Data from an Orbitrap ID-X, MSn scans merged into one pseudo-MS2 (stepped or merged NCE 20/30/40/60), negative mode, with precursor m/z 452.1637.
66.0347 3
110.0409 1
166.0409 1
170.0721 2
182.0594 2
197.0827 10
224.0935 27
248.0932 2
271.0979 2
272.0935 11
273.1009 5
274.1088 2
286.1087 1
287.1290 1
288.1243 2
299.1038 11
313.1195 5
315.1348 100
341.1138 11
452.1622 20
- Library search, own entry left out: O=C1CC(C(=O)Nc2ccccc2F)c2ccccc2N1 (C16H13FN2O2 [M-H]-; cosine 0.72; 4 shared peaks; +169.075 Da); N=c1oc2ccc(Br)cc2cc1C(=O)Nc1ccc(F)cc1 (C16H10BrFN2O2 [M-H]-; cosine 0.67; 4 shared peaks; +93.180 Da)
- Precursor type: [M-H]-
- Exact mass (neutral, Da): 453.1713
- Candidate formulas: C18H30Cl2FN5O3 (0.0 ppm), C25H20FN7O (-0.8 ppm), C22H26F3N3O2S (+2.6 ppm); 109 CHNOPSFCl formulas within 5 ppm
- What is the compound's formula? C25H20FN7O
- Fragment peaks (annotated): 313.1195 C18H13N6-, 299.1038 C17H11N6-, 224.0935 C12H10N5-, 197.0827 C11H9N4-
- Please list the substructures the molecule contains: aniline nitrogen; urea; benzene ring; pyrazole; pyrimidine; aryl fluoride
- Deduced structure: Cn1cc(-c2ccc3c(Nc4cccc(NC(=O)Nc5cccc(F)c5)c4)ncnc3c2)cn1
- Known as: SP-96
